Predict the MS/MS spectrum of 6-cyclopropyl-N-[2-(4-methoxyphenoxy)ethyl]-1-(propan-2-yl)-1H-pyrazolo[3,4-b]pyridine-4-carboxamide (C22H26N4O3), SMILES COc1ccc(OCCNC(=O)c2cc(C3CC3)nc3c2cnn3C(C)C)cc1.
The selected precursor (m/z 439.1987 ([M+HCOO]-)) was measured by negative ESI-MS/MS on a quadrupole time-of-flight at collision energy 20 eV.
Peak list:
m/z (Th) | rel. int. (%)
--- | ---
108.022 | 23
123.046 | 100
393.193 | 45
